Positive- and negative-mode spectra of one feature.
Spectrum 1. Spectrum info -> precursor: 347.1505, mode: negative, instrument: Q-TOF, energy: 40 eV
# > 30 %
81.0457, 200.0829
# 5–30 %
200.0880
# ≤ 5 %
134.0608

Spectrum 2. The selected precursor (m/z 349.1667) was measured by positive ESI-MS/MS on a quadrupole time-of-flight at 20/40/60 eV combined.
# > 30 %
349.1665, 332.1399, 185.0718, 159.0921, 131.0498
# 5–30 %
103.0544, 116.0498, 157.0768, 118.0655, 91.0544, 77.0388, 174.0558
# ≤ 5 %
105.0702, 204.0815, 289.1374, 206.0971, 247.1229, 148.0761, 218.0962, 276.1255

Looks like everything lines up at 348.1578 from 347.1505 as [M-H]-; 348.1594 from 349.1667 as [M+H]+ neutral.
FORMULA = C20H20N4O2
FRAGMENTS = from the [M+H]+ precursor, 332.1399 C20H18N3O2+, 185.0718 C11H9N2O+, 159.0921 C10H11N2+, 131.0498 C9H7O+, 103.0544 C8H7+
SMILES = c1ccc(-n2c(C(=O)NCCc3cccc(C(N)=O)c3)cnc2C)cc1
